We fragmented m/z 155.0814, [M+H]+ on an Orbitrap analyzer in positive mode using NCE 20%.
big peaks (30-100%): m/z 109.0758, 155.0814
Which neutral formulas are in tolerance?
C7H10N2O2 (-0.7 ppm)
Which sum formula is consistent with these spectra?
C7H10N2O2
Predicted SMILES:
Cc1cc(C)n(CC(=O)O)n1
